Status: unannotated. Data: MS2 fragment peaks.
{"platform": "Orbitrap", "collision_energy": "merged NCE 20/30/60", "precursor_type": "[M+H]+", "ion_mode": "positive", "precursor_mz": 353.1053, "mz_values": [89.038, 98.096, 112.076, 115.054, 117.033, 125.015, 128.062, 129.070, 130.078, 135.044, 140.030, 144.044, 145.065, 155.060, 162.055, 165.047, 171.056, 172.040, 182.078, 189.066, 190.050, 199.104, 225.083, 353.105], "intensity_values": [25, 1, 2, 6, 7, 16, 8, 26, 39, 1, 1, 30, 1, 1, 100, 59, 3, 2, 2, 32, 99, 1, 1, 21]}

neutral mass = 352.0979
precursor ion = C20H18ClN2O2+
formula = C20H17ClN2O2
groups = amide; benzene ring; pyridine; aryl chloride
smiles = O=C(NC1CC(c2cccc(Cl)c2)C1)c1cc2ccccc2c(=O)[nH]1
